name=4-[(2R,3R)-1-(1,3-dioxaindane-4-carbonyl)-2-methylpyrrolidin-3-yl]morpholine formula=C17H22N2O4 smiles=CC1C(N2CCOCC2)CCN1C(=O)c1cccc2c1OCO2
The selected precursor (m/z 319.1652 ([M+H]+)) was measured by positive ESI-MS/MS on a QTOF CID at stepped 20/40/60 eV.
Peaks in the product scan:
Product m/z	I
149.024	100
319.166	44
232.098	20
154.123	6
121.029	4
291.135	3
Collision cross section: 171.3
